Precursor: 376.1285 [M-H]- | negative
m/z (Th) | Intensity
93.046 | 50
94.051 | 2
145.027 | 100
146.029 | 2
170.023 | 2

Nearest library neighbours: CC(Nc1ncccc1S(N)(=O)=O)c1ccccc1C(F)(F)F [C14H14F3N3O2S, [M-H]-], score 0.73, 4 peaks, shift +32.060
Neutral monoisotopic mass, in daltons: 377.1351
Which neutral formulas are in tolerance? C13H26ClF2N3O3S (+1.7 ppm), C19H18F3N3O2 (+1.8 ppm), C11H23ClF3N7S (-4.9 ppm), C16H27NO5S2 (+7.2 ppm), C11H26ClFN5O4P (-9.9 ppm); 105 CHNOPSFCl formulas within 10 ppm
Which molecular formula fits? C19H18F3N3O2
Major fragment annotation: 145.027 C7H4F3-
Hydrogen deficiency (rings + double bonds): 11
Name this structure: N-(pyridin-3-yl)-1-[4-(trifluoromethyl)benzoyl]piperidine-4-carboxamide
Annotation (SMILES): C(=O)(Nc1cccnc1)C1CCN(C(=O)c2ccc(C(F)(F)F)cc2)CC1
MS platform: Bruker timsTOF Pro 2
Energy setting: 60 eV
CCS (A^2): 193.0
